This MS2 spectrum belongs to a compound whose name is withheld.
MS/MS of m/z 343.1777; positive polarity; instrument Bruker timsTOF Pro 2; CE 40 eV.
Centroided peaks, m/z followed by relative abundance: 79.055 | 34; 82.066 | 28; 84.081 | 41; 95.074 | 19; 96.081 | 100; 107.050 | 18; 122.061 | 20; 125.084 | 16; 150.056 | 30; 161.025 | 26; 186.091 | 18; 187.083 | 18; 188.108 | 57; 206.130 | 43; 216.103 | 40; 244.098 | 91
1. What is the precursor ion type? [M+H]+
2. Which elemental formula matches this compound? C18H22N4O3
3. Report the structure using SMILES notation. Cc1cnn(C2CCCN(C(=O)COc3cccc(C(N)=O)c3)C2)c1
